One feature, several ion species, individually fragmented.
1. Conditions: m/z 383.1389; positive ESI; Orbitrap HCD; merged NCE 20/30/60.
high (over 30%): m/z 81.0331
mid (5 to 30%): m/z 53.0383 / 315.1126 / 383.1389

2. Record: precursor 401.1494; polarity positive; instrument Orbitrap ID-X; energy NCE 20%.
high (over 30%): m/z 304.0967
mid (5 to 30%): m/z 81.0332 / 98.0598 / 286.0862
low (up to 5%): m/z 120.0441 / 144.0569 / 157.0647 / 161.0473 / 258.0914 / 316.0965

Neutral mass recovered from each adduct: 400.1422 from 383.1389 as [M+H-H2O]+, 400.1421 from 401.1494 as [M+H]+.
1. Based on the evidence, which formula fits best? C24H20N2O4
2. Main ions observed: from the [M+H]+ precursor, 304.0967 C19H14NO3+, 286.0862 C19H12NO2+, 98.0598 C5H8NO+, 81.0332 C5H5O+
3. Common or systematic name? N-(2-furylmethyl)-2-{[(2-naphthyloxy)acetyl]amino}benzamide
4. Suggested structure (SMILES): o1cccc1CNC(=O)c1ccccc1NC(=O)COc1ccc2ccccc2c1
